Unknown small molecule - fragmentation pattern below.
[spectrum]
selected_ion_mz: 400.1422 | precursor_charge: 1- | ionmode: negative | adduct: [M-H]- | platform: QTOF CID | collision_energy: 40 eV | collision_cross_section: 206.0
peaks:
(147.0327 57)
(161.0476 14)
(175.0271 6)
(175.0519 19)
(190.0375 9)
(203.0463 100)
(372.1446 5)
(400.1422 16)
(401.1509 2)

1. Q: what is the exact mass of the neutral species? 401.1506
2. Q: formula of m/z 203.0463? C10H7N2O3-
3. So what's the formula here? C21H24ClN3O3
4. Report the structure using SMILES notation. CCN(CC)C(CNC(=O)c1ccc2c(c1)OCC(=O)N2)c1ccccc1Cl
